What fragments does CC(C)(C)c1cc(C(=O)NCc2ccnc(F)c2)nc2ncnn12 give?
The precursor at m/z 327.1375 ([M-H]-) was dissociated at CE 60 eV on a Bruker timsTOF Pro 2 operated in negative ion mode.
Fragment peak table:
(65.014,26), (92.026,3), (96.025,28), (96.029,6), (132.058,2), (133.064,4), (133.066,4), (148.088,100), (159.067,2).
Ion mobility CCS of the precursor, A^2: 183.9
